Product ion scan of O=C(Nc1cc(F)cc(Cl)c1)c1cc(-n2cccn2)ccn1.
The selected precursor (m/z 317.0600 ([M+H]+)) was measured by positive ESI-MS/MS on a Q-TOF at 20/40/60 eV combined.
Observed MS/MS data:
dominant (> 30 %): m/z 144.0559
intermediate (5–30 %): m/z 69.0447, 76.0184, 117.0448, 172.0508, 299.0504, 317.0608
minor (≤ 5 %): m/z 75.0104, 90.0339
Ion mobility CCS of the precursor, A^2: 173.6
